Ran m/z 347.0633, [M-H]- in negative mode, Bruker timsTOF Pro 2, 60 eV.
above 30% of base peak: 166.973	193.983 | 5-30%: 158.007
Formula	C17H17ClN2O2S
Smiles	O=C(O)C1CC2CCC1N2Cc1nc(-c2cccc(Cl)c2)cs1
